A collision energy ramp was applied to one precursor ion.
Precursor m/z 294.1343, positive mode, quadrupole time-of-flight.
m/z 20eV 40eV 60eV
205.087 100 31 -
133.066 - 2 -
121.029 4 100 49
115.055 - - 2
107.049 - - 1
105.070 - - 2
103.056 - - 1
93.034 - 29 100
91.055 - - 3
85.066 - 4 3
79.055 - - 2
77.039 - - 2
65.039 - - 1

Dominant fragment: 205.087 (C12H13O3+) at low energy, 93.034 (C6H5O+) at high energy.
Which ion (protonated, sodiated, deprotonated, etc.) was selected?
[M+H]+
Anyone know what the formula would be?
C15H19NO5
Propose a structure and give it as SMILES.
CC(NC(=O)c1cccc(OCC2CCCO2)c1)C(=O)O
